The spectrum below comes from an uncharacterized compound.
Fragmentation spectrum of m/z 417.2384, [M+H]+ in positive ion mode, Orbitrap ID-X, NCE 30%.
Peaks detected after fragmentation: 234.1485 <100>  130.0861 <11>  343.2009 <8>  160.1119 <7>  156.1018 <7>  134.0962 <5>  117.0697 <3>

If [M+H]+ is correct, the neutral compound is 417.2384 - 1.0073 = 416.2311 Da.
5 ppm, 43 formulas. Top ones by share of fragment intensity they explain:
C23H32N2O5 0.0 ppm, 100%
C18H33ClN6O3 +2.1 ppm, 100%
C17H33N6O4P +2.5 ppm, 100%
Coverage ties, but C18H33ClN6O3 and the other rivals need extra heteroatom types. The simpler C23H32N2O5 is right (0.0 ppm; RDBE 9).
My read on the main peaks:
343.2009 C20H27N2O3+, loss of C3H6O2
234.1485 C14H20NO2+, loss of C9H13NO3
160.1119 C11H14N+, loss of C12H19NO5
156.1018 C8H14NO2+, loss of C15H19NO3
134.0962 C9H12N+, loss of C14H21NO5
130.0861 C6H12NO2+, loss of C17H21NO3
These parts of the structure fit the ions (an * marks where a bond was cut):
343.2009 *C(CCc1ccccc1)NC(C)C(=O)N1C(C(=O)O)CC2CCCC21
234.1485 *C(C)NC(CCc1ccccc1)C(=O)OCC
160.1119 *C(C)NC(*)CCc1ccccc1
156.1018 *N1C(C(=O)O)CC2CCCC21
Identification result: Ramipril (Altace) (C23H32N2O5) with SMILES CCOC(=O)C(CCc1ccccc1)NC(C)C(=O)N1C(C(=O)O)CC2CCCC21.
